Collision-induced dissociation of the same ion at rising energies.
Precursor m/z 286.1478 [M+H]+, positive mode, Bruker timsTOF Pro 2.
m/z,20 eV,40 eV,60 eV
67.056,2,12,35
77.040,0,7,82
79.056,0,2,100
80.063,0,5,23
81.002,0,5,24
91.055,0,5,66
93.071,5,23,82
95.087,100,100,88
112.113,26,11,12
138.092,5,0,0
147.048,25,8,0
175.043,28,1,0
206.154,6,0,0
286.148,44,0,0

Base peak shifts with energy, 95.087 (C7H11+) first, then 79.056 (C6H7+) at the top of the ramp.
Which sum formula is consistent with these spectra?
C14H23NO3S
Report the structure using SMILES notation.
CS(=O)(=O)CC1(CC(=O)NC(C2CC2)C2CC2)CC1
